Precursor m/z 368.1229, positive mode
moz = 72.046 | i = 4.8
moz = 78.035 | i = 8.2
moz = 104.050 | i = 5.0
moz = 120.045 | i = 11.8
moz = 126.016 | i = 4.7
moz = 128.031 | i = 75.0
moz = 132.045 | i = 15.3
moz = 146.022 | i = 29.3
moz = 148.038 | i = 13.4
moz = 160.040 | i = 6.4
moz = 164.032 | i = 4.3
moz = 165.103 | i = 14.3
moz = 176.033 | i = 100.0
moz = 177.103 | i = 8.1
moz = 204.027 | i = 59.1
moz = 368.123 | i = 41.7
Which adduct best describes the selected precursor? [M+H]+
Which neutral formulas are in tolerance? C8H21F3N7O2PS (-3.0 ppm), C17H16F3N3O3 (+3.4 ppm), C12H25ClF3N3S2 (+7.0 ppm), C15H24F2NO3PS (-7.2 ppm); 105 CHNOPSFCl formulas within 10 ppm
Give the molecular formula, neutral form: C17H16F3N3O3
Main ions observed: 204.027 C8H5F3NO2+, 176.033 C7H5F3NO+, 148.038 C6H5F3N+, 146.022 C6H3F3N+, 72.046 C3H6NO+
Proposed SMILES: CN(C)C(=O)c1ccc(NC(=O)COc2cccc(C(F)(F)F)n2)cc1
Which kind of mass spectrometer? Bruker timsTOF Pro 2
Energy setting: 20/40/60 eV combined
CCS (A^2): 185.5
